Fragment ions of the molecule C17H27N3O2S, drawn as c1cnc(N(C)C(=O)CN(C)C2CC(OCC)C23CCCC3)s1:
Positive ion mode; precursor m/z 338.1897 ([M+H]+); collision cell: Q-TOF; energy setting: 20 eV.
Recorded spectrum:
338.1901 (999, C17H28N3O2S+), 125.0969 (591, C8H13O+), 155.0281 (318, C6H7N2OS+), 196.1703 (299, C12H22NO+), 107.0862 (156, C8H11+), 153.1285 (99, C10H17O+), 79.0545 (96, C6H7+), 292.1483 (67, C15H22N3OS+), 186.0702 (67, C7H12N3OS+), 178.1235 (62, C11H16NO+), 115.0332 (31, C4H7N2S+), 97.0655 (28, C6H9O+)
CCS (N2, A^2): 180.3
